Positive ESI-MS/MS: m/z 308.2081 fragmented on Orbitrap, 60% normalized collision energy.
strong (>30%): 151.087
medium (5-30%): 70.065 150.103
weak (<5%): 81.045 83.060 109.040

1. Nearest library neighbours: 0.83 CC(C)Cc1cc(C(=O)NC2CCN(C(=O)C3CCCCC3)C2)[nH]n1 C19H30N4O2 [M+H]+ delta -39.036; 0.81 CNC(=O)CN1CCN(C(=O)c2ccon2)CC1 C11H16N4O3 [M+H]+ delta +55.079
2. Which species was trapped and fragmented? [M+H]+
3. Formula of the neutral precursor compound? C15H25N5O2
4. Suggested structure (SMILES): CCNC(=O)N1CCC(NC(=O)c2cc(C(C)C)nn2C)C1
